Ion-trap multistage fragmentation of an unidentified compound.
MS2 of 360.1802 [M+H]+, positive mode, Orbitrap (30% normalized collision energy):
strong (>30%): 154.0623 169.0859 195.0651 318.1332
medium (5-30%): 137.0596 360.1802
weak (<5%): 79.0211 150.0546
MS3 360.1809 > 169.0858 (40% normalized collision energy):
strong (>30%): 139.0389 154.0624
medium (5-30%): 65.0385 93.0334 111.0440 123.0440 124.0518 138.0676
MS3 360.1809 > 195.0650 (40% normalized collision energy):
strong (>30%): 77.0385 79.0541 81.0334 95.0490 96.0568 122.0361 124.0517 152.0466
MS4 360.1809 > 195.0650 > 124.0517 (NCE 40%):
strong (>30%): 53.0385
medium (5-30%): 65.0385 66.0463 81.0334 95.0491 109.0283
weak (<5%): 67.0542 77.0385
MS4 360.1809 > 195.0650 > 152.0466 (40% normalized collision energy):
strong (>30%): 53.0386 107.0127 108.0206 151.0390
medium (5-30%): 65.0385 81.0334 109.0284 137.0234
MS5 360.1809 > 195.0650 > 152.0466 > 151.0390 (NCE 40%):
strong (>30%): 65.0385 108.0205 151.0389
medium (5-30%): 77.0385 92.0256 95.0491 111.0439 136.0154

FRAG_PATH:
C20H26NO5+ -(C11H13NO2)-> C9H13O3+
C20H26NO5+ -(C10H15NO)-> C10H11O4+ -(C3H3O2)-> C7H8O2+
C20H26NO5+ -(C10H15NO)-> C10H11O4+ -(C2H3O)-> C8H8O3+ -(H)-> C8H7O3+
Formula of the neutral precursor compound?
C20H25NO5
Proposed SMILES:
COc1cc(C(=O)Nc2cc(C)c(O)cc2C(C)C)cc(OC)c1OC
